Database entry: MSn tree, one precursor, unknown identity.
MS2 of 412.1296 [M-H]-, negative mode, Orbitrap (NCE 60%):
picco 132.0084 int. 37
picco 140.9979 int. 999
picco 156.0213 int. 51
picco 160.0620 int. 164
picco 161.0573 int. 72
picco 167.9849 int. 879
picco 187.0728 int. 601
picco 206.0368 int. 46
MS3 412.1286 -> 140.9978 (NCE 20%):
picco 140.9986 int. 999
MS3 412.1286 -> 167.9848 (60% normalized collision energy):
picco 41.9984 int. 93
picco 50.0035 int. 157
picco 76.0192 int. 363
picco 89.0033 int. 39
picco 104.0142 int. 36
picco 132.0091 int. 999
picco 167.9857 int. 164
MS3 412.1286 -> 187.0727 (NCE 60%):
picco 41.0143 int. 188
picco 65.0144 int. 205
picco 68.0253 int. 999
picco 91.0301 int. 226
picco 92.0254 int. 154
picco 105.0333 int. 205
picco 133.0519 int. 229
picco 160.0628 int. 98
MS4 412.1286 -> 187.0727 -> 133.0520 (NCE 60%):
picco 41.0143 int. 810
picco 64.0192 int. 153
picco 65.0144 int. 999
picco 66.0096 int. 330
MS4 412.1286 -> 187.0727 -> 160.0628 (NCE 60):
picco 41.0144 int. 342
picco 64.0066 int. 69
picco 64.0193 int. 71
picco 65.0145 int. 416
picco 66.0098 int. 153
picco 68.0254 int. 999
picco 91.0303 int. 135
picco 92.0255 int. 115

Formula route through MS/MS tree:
C19H19ClN7O2- -(C12H16N6)-> C7H3ClNO2-
C19H19ClN7O2- -(C11H12ClNO2)-> C8H7N6- -(C2H2N2)-> C6H5N4-
C19H19ClN7O2- -(C11H12ClNO2)-> C8H7N6- -(CHN)-> C7H6N5-
Elemental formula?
C19H20ClN7O2
Annotation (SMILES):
COc1ccc(Cl)cc1NC(=O)C1CCCN(c2cc(-n3cncn3)ncn2)C1
